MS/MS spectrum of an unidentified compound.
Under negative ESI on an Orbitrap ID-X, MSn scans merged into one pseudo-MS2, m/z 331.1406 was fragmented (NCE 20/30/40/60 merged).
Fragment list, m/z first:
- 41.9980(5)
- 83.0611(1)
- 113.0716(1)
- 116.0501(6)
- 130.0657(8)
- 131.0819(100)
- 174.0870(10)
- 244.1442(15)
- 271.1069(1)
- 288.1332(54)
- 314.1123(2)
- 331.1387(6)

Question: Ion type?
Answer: [M-H]-
Question: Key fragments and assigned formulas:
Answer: 288.1332 C15H18N3O3-; 244.1442 C14H18N3O-; 131.0819 C5H11N2O2-
Question: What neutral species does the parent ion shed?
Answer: CHNO (isocyanic acid) to 288.1332
Question: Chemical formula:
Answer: C16H20N4O4
Question: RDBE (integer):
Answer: 9
Question: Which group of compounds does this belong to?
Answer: Carboxylic acids and derivatives / Amino acids, peptides, and analogues
Question: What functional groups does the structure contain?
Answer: carboxylic acid; amide; urea; benzene ring; indole
Question: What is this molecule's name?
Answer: EiM08-11096
Question: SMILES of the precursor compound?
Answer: NC(=O)NCCCC(NC(=O)Cn1ccc2ccccc21)C(=O)O
